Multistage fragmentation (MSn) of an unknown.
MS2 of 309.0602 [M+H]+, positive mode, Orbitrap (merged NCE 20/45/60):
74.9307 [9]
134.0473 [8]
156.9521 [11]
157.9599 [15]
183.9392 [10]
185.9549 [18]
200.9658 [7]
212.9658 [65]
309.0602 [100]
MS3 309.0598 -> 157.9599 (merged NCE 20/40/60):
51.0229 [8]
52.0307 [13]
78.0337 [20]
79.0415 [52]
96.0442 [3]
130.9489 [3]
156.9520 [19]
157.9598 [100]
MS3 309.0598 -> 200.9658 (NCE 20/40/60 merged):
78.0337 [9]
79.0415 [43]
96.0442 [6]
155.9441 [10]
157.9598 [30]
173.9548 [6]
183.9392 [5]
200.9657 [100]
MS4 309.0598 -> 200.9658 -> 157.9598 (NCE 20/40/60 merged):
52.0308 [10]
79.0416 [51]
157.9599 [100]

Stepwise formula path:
C14H18BrN2O+ -(C9H13NO)-> C5H5BrN+
C14H18BrN2O+ -(C8H12)-> C6H6BrN2O+ -(CHNO)-> C5H5BrN+
Formula: C14H17BrN2O
Smiles: C1CC=C(CCNC(=O)c2cncc(Br)c2)CC1
